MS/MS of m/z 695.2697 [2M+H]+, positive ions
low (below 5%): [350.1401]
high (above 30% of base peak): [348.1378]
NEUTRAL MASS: 347.1304
FORMULA: C17H21N3O3S
INSTRUMENT: Bruker timsTOF Pro 2
COLLISION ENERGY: 20 eV
CCS: 278.0
